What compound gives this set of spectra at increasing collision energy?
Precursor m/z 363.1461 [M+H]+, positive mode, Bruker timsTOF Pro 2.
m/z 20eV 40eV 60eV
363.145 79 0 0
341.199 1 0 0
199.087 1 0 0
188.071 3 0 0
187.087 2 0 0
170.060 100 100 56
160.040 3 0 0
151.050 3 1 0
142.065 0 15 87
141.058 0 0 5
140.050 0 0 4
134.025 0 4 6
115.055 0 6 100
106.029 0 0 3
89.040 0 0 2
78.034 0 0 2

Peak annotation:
170.060 C11H8NO+; 142.065 C10H8N+
Determine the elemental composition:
C20H18N4O3
Best-matching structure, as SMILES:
Cc1ccc2cccc(C(=O)N3CC4CC3C4c3ocnc3C(N)=O)c2n1
Compound:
5-[2-(2-methylquinoline-8-carbonyl)-2-azabicyclo[2.1.1]hexan-5-yl]-1,3-oxazole-4-carboxamide
